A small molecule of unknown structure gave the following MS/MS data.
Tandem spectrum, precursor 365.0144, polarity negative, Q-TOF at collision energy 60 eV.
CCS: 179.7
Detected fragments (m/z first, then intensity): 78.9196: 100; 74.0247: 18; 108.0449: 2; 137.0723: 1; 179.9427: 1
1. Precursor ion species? [M-H]-
2. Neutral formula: C15H15BrN2O4
3. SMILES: Cc1nc(CCC(=O)NCC(=O)O)oc1-c1ccc(Br)cc1
4. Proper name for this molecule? 2-{3-[5-(4-bromophenyl)-4-methyl-1,3-oxazol-2-yl]propanamido}acetic acid
